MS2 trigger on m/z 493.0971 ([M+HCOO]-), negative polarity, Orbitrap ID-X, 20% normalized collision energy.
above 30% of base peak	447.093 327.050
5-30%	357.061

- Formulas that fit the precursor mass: C17H18FN8O2PS (-1.4 ppm), C27H22Cl2O2 (-1.8 ppm), C21H20O11 (-3.7 ppm), C14H19F2N8O3PS (-3.9 ppm); 176 CHNOPSFCl formulas within 5 ppm
- Formula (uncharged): C21H20O11
- Composition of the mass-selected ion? C22H21O13-
- NP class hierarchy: Shikimates and Phenylpropanoids / Flavonoids / Flavones
- Give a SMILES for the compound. Oc1cc(-c2cc(=O)c3c(O)cc(O)c(C4OC(CO)C(O)C(O)C4O)c3o2)ccc1O
- What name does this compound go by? Orientin
